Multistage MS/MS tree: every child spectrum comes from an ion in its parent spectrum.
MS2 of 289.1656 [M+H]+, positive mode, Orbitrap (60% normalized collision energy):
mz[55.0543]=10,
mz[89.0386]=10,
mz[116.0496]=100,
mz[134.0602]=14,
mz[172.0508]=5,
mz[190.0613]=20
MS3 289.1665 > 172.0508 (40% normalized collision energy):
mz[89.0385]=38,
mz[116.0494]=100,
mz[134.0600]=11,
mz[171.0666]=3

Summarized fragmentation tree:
C15H21N4O2+ -(C6H15NO)-> C9H6N3O+
Anyone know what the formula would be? C15H20N4O2
Identify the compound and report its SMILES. CCC(C)C(CO)NC(=O)c1cc(-c2ccccn2)n[nH]1
